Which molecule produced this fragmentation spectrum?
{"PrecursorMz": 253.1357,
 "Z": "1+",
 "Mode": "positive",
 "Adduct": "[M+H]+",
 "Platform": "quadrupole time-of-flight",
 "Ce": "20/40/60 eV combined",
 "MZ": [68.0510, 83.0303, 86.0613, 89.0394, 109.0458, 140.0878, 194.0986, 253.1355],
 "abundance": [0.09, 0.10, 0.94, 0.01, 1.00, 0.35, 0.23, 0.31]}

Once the [M+H]+ adduct is accounted for, M = 253.1357 - 1.0073 = 252.1284 Da.
Within 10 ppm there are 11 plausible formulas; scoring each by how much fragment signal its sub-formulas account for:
C10H18F2N2O3 -0.5 ppm, 50%
C13H17FN2O2 +4.0 ppm, 100%
C16H16N2O +8.6 ppm, 47%
Result: C13H17FN2O2 explains the most MS/MS signal at +4.0 ppm, RDBE 6.
Fragments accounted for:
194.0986 C11H13FNO+, loss of C2H5NO
140.0878 C8H11FN+, loss of C5H7NO2
109.0458 C7H6F+, loss of C6H12N2O2; fluorobenzyl
86.0613 C4H8NO+, loss of C9H10FNO
68.0510 C4H6N+, loss of C9H12FNO2
Annotation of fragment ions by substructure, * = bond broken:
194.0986 *CC(*)C(=O)N(C)Cc1ccc(F)cc1
140.0878 *N(C)Cc1ccc(F)cc1
109.0458 *Cc1ccc(F)cc1
86.0613 *C1CC(O)CN1
Solution: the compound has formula C13H17FN2O2 and SMILES CN(Cc1ccc(F)cc1)C(=O)C1CC(O)CN1.
